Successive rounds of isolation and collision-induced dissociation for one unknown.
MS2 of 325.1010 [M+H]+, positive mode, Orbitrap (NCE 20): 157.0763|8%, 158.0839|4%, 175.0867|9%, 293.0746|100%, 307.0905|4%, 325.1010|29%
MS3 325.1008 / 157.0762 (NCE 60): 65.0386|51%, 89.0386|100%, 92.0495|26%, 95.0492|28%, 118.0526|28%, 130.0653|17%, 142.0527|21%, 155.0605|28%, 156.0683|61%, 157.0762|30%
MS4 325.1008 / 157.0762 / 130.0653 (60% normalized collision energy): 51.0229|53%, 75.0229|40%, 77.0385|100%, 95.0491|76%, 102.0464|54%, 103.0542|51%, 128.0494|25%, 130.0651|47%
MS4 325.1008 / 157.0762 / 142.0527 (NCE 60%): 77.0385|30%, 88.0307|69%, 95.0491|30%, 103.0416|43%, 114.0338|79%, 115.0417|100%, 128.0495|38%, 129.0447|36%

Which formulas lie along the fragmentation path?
C18H17N2O2S+, minus C8H8O2S gives C10H9N2+, minus CHN gives C9H8N+
C18H17N2O2S+, minus C8H8O2S gives C10H9N2+, minus CH3 gives C9H6N2+
{"formula": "C18H16N2O2S", "smiles": "COC(=O)c1ccccc1SCc1nc2ccccc2nc1C", "name": "methyl 2-{[(3-methylquinoxalin-2-yl)methyl]sulfanyl}benzoate"}
